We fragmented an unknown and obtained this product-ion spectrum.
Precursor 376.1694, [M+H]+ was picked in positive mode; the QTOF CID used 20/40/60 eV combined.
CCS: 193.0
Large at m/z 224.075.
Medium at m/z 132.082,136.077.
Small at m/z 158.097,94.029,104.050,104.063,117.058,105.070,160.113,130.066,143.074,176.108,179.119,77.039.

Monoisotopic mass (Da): 375.1617
Report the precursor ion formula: C19H26N3O3S+
Assign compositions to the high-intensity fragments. 224.075 C11H14NO2S+, 136.077 C8H10NO+, 132.082 C9H10N+
State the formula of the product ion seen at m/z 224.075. C11H14NO2S+
Precursor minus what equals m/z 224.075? C8H12N2O
Identify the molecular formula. C19H25N3O3S
What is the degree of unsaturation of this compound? 9
Which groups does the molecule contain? amide, aniline nitrogen, sulfonamide, benzene ring
Q: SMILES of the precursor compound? CC(NC(=O)c1cccn1C(C)C)c1ccc(N2CCCS2(=O)=O)cc1
